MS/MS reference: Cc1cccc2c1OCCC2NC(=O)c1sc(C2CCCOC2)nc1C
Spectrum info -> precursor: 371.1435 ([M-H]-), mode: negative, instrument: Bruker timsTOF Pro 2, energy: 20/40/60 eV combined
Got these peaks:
[70.997  380 | 107.050  152 C7H7O- | 132.046  25 C8H6NO- | 160.077  22 C10H10NO- | 182.065  999 C9H12NOS- | 188.072  57 C11H10NO2- | 343.112  45 C18H19N2O3S- | 371.144  850 C20H23N2O3S-]
CCS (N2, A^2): 201.2
